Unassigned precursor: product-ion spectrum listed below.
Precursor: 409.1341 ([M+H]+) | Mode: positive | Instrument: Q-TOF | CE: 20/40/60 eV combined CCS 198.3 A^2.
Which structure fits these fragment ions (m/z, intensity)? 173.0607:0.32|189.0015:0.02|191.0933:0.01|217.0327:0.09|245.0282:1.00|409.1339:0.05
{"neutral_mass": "408.1256", "precursor_ion": "C21H21N4O3S+", "fragments": "245.0282 C13H9O3S+; 217.0327 C12H9O2S+", "formula": "C21H20N4O3S", "rdbe": "14", "groups": "amide; aniline nitrogen; benzene ring; piperazine; thiophene; pyrimidine", "smiles": "c1ccnc(N2CCN(C(=O)c3ccc(-c4ccc5c(c4)OCCO5)s3)CC2)n1"}
